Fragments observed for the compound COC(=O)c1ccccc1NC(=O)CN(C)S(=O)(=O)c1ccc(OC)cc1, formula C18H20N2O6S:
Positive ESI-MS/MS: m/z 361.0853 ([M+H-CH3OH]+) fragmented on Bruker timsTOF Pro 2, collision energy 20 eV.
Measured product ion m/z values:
# DOMINANT (30-100%)
171.0118 [C7H7O3S+]	214.0538 [C9H12NO3S+]
# INTERMEDIATE (5-30%)
216.0501	361.0851 [C17H17N2O5S+]
# MINOR (0-5%)
172.0871	173.0086	189.0676
Ion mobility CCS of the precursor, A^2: 179.7
